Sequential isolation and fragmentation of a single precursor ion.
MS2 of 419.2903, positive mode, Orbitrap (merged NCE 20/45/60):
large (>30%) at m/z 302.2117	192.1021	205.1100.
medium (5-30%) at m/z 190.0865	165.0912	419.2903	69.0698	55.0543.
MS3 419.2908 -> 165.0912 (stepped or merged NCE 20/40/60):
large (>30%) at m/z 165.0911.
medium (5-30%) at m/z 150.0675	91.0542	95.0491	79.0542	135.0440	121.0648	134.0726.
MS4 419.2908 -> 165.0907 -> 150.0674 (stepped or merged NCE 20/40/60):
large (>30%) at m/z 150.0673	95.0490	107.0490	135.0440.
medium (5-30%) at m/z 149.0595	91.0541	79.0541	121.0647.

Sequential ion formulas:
C24H39N2O4+ -(C14H26N2O2)-> C10H13O2+ -(CH3)-> C9H10O2+
Ionization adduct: [M+H]+. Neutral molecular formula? C24H38N2O4. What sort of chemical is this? Organic acids and derivatives > Carboxylic acids and derivatives. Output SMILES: COc1cc2c(cc1OC)C1CC(OC(=O)C(N)C(C)C)C(CC(C)C)CN1CC2. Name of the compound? Valbenazine.
